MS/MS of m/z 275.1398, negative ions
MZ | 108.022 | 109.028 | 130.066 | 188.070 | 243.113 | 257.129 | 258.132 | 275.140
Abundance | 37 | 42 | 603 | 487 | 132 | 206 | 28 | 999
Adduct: [M-H]-. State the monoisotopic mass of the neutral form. 276.1474. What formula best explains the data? C15H20N2O3. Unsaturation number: 7. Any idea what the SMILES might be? Cc1cn(CC(=O)NC(C)(CO)CO)c2ccccc12. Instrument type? Bruker timsTOF Pro 2. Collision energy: stepped 20/40/60 eV. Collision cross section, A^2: 178.7.
